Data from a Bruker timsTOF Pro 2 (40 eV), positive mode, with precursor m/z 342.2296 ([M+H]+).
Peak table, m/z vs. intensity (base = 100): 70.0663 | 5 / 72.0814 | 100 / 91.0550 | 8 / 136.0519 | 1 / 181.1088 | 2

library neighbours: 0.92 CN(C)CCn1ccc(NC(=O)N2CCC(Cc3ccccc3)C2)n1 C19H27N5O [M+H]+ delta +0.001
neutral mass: 341.2216
candidate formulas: C19H27N5O (+2.2 ppm), C18H32ClN3O (-3.1 ppm), C14H33FN3O3P (-6.0 ppm); 17 CHNOPSFCl formulas within 10 ppm
formula: C19H27N5O
fragments: 91.0550 C7H7+, 72.0814 C4H10N+, 70.0663 C4H8N+
diagnostic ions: 91.0550 = benzyl/tropylium
smiles: CN(C)CCn1ccc(NC(=O)NCC2CC(c3ccccc3)C2)n1
